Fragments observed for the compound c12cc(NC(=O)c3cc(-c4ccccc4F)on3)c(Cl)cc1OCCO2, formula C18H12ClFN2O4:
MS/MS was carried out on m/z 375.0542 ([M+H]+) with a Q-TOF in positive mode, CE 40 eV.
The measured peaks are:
123.0248 (54)
134.0408 (12)
184.0164 (10)
185.0243 (23)
190.0305 (100)
293.0919 (8)
357.0446 (8)
CCS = 184.1
